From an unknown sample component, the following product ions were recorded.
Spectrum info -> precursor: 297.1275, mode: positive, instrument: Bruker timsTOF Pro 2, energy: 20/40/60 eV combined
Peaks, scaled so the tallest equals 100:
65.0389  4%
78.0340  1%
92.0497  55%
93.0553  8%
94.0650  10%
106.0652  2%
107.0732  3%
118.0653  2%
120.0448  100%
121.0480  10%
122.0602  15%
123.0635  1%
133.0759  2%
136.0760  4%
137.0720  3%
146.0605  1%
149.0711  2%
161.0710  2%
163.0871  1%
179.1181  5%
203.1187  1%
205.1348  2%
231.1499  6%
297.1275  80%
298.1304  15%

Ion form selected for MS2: [M+H]+
Determine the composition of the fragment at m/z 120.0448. C7H6NO+
Write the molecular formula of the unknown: C14H20N2O3S
Annotated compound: N-(1,1-dioxo-1lambda6-thiolan-3-yl)-6-methyl-N-propylpyridine-3-carboxamide
Predicted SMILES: CCCN(C(=O)c1ccc(C)nc1)C1CCS(=O)(=O)C1
